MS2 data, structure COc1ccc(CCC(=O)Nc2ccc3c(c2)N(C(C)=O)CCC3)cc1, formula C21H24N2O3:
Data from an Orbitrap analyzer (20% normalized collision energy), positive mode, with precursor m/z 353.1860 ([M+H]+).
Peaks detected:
strong (>30%): 191.1177 [C11H15N2O+] 311.1752 [C19H23N2O2+] 353.1853 [C21H25N2O3+]
medium (5-30%): 121.0647 [C8H9O+]
weak (<5%): 149.1072 [C9H13N2+] 335.1752 [C21H23N2O2+]
